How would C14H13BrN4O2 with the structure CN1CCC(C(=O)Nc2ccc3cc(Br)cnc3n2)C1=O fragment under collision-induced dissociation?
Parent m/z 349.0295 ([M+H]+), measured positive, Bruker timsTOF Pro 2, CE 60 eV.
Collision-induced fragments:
**major, >30%** 126.056 / 145.065 / 206.956 / 223.983
**moderate, 5-30%** 68.050 / 98.061 / 118.053 / 124.041 / 127.029 / 128.039 / 144.056 / 179.947
